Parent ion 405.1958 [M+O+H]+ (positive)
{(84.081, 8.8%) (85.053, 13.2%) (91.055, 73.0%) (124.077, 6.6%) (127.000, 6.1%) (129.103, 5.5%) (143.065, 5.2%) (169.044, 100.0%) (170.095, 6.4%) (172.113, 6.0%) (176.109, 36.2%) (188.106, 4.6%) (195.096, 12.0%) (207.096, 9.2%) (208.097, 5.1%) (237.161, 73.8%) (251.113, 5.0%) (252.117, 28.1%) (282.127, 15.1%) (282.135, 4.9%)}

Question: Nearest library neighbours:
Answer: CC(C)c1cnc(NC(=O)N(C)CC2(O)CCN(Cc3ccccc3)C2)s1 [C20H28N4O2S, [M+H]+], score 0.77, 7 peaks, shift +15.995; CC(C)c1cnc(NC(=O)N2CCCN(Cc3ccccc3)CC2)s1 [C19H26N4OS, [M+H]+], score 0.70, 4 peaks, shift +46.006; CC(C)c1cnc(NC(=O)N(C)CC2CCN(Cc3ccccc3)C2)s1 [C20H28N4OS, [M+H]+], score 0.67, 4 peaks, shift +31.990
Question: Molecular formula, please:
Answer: C20H28N4O2S
Question: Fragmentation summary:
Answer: 282.127 C13H20N3O2S+, 252.117 C12H18N3OS+, 169.044 C7H9N2OS+, 91.055 C7H7+, 84.081 C5H10N+
Question: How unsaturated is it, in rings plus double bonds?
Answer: 9
Question: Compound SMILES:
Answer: c1(CCC)cnc(NC(=O)N(C)CC2(O)CCN(Cc3ccccc3)C2)s1
Question: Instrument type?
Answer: Bruker timsTOF Pro 2
Question: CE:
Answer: 40 eV
Question: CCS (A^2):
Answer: 203.2
